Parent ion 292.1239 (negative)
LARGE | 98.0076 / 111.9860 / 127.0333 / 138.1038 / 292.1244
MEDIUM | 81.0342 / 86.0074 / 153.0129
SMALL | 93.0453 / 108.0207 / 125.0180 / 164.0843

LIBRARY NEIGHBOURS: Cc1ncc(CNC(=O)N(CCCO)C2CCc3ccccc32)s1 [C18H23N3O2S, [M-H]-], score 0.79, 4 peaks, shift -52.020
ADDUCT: [M-H]-
FORMULA: C13H19N5OS
FRAGMENTS: 138.1038 C7H12N3-, 127.0333 C5H7N2S-, 98.0076 C4H4NS-
RDBE: 7
SMILES: Cc1ncc(CNC(=O)Nc2cnn(C(C)(C)C)c2)s1
NAME: 1-(1-tert-butyl-1H-pyrazol-4-yl)-3-[(2-methyl-1,3-thiazol-5-yl)methyl]urea
INSTRUMENT: Bruker timsTOF Pro 2
COLLISION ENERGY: 20 eV
CCS: 177.7
